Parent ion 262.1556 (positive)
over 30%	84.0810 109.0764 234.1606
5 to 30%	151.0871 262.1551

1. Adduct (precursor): [M+H-H2O]+
2. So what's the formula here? C14H21N3O3
3. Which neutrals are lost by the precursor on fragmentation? CO (carbon monoxide) to 234.1606
4. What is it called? N-[5-(oxan-4-yl)-1H-pyrazol-3-yl]-2-(oxolan-3-yl)acetamide
5. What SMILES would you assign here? O=C(CC1CCOC1)Nc1cc(C2CCOCC2)[nH]n1
6. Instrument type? Bruker timsTOF Pro 2
7. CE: 20 eV
8. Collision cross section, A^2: 154.1
